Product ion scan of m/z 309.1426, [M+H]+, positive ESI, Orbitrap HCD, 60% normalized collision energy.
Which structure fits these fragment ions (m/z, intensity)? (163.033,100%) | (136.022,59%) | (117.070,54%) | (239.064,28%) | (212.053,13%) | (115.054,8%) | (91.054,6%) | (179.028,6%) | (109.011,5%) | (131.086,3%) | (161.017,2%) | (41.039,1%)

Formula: C19H20N2S
Smiles: CC(C)C1CN2C(=NC1c1ccccc1)Sc1ccccc12
